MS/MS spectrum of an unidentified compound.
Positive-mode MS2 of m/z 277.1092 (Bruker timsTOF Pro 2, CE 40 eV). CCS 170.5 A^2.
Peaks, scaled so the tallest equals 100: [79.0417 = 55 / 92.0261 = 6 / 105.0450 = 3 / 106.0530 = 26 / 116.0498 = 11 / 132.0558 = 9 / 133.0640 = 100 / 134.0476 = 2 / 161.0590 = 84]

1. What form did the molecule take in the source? [M+H]+
2. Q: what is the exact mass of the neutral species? 276.1011
3. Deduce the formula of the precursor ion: C16H13N4O+
4. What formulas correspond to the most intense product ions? 161.0590 C8H7N3O+, 132.0558 C7H6N3+, 116.0498 C8H6N+
5. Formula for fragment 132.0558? C7H6N3+
6. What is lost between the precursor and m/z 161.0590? C8H6N
7. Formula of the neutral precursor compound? C16H12N4O
8. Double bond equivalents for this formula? 13
9. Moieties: nitrile, benzene ring
10. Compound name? 4-{[3-(1H-1,2,4-triazol-1-yl)phenoxy]methyl}benzonitrile
11. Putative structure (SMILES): N#Cc1ccc(COc2cccc(-n3cncn3)c2)cc1
